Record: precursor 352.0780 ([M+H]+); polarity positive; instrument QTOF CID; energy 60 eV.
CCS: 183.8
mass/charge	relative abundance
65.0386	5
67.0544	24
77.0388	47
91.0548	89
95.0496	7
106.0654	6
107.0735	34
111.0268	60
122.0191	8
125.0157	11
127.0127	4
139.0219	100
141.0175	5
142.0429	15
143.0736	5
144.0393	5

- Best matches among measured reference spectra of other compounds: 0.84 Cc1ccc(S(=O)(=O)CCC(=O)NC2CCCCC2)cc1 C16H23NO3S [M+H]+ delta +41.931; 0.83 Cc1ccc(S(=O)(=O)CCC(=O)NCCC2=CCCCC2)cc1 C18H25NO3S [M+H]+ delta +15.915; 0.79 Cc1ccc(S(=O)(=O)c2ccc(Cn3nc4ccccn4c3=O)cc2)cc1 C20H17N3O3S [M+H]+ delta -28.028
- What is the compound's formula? C17H18ClNO3S
- State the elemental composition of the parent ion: C17H19ClNO3S+
- Which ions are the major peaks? 139.0219 C7H7OS+; 111.0268 C6H7S+; 91.0548 C7H7+
- Which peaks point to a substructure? 125.0157 = chlorobenzyl; 77.0388 = phenyl
- Give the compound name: N-(3-chloro-2-methylphenyl)-3-(4-methylbenzenesulfonyl)propanamide
- Best-matching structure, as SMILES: Cc1ccc(S(=O)(=O)CCC(=O)Nc2cccc(Cl)c2C)cc1
